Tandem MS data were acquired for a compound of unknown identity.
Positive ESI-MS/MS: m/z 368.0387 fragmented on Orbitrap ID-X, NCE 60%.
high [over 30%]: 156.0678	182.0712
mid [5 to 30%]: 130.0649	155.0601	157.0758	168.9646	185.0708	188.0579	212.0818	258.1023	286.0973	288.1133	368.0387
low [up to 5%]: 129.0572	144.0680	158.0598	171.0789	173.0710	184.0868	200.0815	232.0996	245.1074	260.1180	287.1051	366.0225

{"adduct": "[M+H]+", "neutral_mass": "367.0320", "precursor_ion": "C18H15BrN3O+", "fragments": "212.0818 C12H10N3O+, 185.0708 C11H9N2O+, 182.0712 C11H8N3+, 157.0758 C10H9N2+, 156.0678 C10H8N2+", "formula": "C18H14BrN3O", "rdbe": "13", "groups": "amide; benzene ring; pyridine; aryl bromide", "name": "N-[(2-BROMOPHENYL)METHYL]-[2,3'-BIPYRIDINE]-5-CARBOXAMIDE", "smiles": "O=C(NCc1ccccc1Br)c1ccc(-c2cccnc2)nc1"}
